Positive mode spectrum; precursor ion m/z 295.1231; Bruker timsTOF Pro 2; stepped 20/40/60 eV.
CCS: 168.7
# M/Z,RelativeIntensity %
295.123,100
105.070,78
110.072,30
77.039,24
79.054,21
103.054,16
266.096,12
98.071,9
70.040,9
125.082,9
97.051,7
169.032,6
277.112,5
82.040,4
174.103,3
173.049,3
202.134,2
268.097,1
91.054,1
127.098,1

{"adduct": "[M+H]+", "formula": "C13H18N4O2S", "smiles": "CCn1cnnc1CNS(=O)(=O)c1cc(C)ccc1C", "name": "N-[(4-ethyl-4H-1,2,4-triazol-3-yl)methyl]-2,5-dimethylbenzene-1-sulfonamide"}
